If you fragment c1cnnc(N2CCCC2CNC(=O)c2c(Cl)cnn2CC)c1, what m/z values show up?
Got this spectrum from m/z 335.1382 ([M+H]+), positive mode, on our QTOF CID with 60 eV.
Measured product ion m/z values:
128.985 → 999 C4H2ClN2O+
108.056 → 603 C5H6N3+
134.072 → 291 C7H8N3+
120.056 → 273 C6H6N3+
162.103 → 269 C9H12N3+
81.046 → 210 C4H5N2+
157.017 → 173 C6H6ClN2O+
72.985 → 87
96.056 → 65 C4H6N3+
107.060 → 51 C6H7N2+
133.064 → 36
94.053 → 31 C5H6N2+
93.045 → 26 C5H5N2+
80.050 → 25 C5H6N+
